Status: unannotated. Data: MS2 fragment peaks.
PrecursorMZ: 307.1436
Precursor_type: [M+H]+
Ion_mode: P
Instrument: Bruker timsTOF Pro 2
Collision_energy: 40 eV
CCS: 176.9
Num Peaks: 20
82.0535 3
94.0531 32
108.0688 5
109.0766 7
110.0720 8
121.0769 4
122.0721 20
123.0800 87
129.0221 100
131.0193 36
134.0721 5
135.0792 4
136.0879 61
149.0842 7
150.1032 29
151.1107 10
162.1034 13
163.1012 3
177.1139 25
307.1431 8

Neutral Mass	306.1360
Precursor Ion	C14H20ClN6+
Fragments	177.1139 C9H13N4+; 150.1032 C8H12N3+; 129.0221 C5H6ClN2+; 123.0800 C6H9N3+; 94.0531 C5H6N2+
Formula	C14H19ClN6
Rdbe	8
Groups	tertiary amine; aniline nitrogen; piperazine; pyrazole; pyrimidine; aryl chloride
Name	4-{4-[(4-chloro-1-methyl-1H-pyrazol-5-yl)methyl]piperazin-1-yl}-2-methylpyrimidine
Smiles	n1(C)ncc(Cl)c1CN1CCN(c2ccnc(C)n2)CC1
